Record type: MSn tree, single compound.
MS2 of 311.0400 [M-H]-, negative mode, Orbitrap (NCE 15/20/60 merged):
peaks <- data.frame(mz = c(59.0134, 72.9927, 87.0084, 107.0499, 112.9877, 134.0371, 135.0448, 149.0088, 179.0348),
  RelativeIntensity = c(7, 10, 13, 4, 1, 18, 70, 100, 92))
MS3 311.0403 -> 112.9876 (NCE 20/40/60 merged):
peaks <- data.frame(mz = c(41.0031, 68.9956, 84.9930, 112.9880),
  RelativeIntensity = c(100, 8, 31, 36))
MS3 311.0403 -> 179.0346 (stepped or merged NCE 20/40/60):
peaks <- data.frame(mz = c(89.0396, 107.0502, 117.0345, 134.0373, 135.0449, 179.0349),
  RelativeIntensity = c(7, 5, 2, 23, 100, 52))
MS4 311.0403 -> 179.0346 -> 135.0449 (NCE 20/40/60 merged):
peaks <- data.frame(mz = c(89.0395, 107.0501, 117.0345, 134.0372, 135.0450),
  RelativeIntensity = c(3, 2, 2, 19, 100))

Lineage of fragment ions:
C13H11O9- -(C9H10O5)-> C4HO4-
C13H11O9- -(C4H4O5)-> C9H7O4- -(CO2)-> C8H7O2-
1. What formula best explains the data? C13H12O9
2. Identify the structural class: Cinnamic acids and derivatives / Hydroxycinnamic acids and derivatives
3. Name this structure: caftaric acid
4. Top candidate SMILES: O=C(C=Cc1ccc(O)c(O)c1)OC(C(=O)O)C(O)C(=O)O
5. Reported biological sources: Vitis vinifera, Echinacea purpurea, among others
